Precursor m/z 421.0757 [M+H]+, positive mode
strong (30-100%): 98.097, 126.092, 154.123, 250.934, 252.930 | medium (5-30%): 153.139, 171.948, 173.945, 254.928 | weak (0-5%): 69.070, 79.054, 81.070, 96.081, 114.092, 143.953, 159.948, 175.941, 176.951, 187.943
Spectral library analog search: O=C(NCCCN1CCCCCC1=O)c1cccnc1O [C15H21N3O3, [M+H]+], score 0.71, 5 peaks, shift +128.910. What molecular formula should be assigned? C17H22Cl2N2O4S. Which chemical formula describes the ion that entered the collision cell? C17H23Cl2N2O4S+. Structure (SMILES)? CS(=O)(=O)c1cc(C(=O)NCCCN2CCCCCC2=O)c(Cl)cc1Cl. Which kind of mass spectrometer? Bruker timsTOF Pro 2. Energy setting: 60 eV. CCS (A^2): 199.8.
